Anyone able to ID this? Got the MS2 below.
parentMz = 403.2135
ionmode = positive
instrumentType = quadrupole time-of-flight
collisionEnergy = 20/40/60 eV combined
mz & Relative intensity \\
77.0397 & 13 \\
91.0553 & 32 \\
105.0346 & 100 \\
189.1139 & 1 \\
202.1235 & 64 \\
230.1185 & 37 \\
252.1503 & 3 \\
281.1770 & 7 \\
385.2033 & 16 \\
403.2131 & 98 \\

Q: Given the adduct [M+H]+, what is the neutral mass? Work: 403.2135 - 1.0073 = 402.2062 Da.
Note: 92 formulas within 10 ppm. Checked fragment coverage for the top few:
C11H25F3N10O3 -0.2 ppm, 100%
C21H27FN4O3 -1.2 ppm, 100%
C24H26N4O2 +1.6 ppm, 100%
Fragment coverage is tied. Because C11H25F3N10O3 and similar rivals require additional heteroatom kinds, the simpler C24H26N4O2 is chosen (+1.6 ppm; RDBE 14).
Going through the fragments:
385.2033 C24H25N4O+, loss of water (H2O)
281.1770 C17H21N4+, loss of C7H6O2
230.1185 C14H16NO2+, loss of C10H11N3
202.1235 C13H16NO+, loss of C11H11N3O
105.0346 C7H5O+, loss of C17H22N4O; benzoyl
91.0553 C7H7+, loss of C17H20N4O2; benzyl/tropylium
77.0397 C6H5+, loss of C18H22N4O2; phenyl
Solution: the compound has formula C24H26N4O2 and SMILES CC1(C(=O)Nc2cnn(Cc3ccccc3)c2)CCCN(C(=O)c2ccccc2)C1.
